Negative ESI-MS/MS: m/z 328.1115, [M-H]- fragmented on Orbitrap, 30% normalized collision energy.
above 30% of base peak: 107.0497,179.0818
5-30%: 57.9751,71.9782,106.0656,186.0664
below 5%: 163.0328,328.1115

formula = C17H19N3O2S
smiles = Cc1cccc(OCC(=O)NNC(=S)NCc2ccccc2)c1
name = 2-{[(3-methylphenyl)oxy]acetyl}-N-(phenylmethyl)hydrazinecarbothioamide
